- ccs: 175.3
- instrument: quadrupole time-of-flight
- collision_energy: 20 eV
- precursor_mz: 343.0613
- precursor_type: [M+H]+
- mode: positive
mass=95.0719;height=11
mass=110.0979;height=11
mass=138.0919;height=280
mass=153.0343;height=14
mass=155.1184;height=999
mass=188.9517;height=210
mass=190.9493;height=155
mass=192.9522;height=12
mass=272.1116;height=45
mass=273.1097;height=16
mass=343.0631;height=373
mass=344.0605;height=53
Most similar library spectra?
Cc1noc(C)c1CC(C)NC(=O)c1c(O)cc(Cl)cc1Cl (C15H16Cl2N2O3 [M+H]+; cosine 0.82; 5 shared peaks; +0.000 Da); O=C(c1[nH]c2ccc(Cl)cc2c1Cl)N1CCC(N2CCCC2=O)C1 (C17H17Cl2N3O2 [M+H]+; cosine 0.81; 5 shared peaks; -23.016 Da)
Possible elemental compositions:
C15H16Cl2N2O3 (+0.7 ppm), C9H11ClN10OS (+4.0 ppm), C20H11N2O2P (-5.2 ppm), C14H13ClF2N4S (+6.6 ppm), C8H10ClF3N8O2 (-7.9 ppm); 128 CHNOPSFCl formulas within 10 ppm
Molecular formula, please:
C15H16Cl2N2O3
Q: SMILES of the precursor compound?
Cc1noc(C)c1C(C)CNC(=O)c1c(O)cc(Cl)cc1Cl
